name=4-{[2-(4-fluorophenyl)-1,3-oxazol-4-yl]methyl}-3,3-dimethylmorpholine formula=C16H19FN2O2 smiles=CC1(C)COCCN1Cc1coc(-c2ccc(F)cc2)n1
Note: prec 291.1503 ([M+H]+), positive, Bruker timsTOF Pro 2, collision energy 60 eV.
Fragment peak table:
major [above 30% of base peak]:
101.0389	121.0451
moderate [5-30%]:
75.0231 [C6H3+]	95.0293 [C6H4F+]	129.0452	148.0563 [C9H7FN+]
minor [below 5%]:
74.0153 [C6H2+]
